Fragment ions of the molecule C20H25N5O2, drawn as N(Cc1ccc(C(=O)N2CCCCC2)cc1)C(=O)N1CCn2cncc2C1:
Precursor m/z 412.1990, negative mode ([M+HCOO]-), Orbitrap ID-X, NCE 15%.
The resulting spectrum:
strong (>30%): 366.1933 44.9978
medium (5-30%): 286.1559 122.0722
